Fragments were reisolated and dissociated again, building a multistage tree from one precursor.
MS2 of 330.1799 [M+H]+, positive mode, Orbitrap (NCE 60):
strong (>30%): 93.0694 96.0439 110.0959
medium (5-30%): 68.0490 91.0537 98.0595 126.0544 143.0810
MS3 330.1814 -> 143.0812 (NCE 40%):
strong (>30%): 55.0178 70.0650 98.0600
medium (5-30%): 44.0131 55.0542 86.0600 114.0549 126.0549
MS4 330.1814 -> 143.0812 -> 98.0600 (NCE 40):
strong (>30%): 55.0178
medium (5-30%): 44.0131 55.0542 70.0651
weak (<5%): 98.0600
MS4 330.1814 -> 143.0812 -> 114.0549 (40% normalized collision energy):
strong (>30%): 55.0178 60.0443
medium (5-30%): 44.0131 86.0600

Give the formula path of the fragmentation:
C18H24N3O3+ -(C12H13NO)-> C6H11N2O2+ -(CH3NO)-> C5H8NO+
C18H24N3O3+ -(C12H13NO)-> C6H11N2O2+ -(CH3N)-> C5H8NO2+
1. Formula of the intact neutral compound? C18H23N3O3
2. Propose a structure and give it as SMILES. O=C1CCC(C(=O)N2C3CCC2CC(Oc2ccccn2)C3)CN1
